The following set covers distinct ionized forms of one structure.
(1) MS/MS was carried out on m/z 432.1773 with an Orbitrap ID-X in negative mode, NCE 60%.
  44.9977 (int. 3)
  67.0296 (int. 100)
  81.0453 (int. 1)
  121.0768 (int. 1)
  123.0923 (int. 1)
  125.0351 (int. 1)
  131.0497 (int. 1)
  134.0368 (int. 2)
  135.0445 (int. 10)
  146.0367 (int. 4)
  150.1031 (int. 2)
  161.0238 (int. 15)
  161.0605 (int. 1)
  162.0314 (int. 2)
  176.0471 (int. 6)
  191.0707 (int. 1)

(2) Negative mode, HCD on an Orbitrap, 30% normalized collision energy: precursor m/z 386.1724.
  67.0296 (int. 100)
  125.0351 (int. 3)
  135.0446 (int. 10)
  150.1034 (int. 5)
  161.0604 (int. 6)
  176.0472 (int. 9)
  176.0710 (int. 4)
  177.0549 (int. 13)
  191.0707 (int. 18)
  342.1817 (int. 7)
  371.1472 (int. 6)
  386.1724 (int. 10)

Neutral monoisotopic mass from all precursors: 387.1791 from 432.1773 as [M+HCOO]-; 387.1797 from 386.1724 as [M-H]-.
formula: C20H25N3O5
fragments: from the [M+HCOO]- precursor, 176.0471 C8H6N3O2-; 135.0445 C8H7O2-; 67.0296 C3H3N2-; 44.9977 CHO2-
smiles: COc1cccc(CCC(=O)N2CCC(n3cc(C(=O)O)cn3)CC2)c1OC
